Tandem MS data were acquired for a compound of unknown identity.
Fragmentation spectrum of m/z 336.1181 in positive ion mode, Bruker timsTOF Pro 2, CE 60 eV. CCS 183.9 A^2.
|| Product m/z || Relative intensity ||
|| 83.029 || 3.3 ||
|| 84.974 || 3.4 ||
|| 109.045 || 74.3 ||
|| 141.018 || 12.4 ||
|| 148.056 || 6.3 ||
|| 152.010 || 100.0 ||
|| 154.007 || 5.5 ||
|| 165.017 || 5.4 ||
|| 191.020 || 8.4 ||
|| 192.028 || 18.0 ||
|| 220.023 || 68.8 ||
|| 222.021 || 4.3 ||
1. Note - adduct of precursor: [M+H]+
2. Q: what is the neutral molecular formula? C16H18FN3O2S
3. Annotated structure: CC(C)NC(=O)CNC(=O)c1csc(Cc2ccccc2F)n1
4. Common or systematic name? 2-({2-[(2-fluorophenyl)methyl]-1,3-thiazol-4-yl}formamido)-N-(propan-2-yl)acetamide
